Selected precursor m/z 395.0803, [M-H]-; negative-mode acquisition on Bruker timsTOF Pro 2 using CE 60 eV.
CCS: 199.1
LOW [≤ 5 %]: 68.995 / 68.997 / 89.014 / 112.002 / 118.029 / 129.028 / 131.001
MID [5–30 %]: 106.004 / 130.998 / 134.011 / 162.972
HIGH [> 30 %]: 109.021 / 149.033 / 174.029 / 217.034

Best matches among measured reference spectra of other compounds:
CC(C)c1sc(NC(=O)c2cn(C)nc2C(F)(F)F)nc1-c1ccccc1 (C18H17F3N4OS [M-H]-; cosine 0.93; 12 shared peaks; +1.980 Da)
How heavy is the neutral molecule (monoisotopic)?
396.0868
Which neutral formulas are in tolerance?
C12H18F5N2O5P (+0.6 ppm), C17H15F3N4O2S (+2.0 ppm), C22H12F4N2O (-2.5 ppm), C27H12N2O2 (-5.8 ppm), C12H13F5N8S (-7.1 ppm); 210 CHNOPSFCl formulas within 10 ppm
Which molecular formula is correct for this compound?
C17H15F3N4O2S
Number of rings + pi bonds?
11
Structure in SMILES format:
COc1ccc(-c2nc(NC(=O)c3cn(C)nc3C(F)(F)F)sc2C)cc1
Which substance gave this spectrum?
N-[4-(4-methoxyphenyl)-5-methyl-1,3-thiazol-2-yl]-1-methyl-3-(trifluoromethyl)-1H-pyrazole-4-carboxamide
